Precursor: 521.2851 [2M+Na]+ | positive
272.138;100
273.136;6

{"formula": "C13H19N3O2", "instrument": "Bruker timsTOF Pro 2", "collision_energy": "stepped 20/40/60 eV", "ccs": "224.9"}
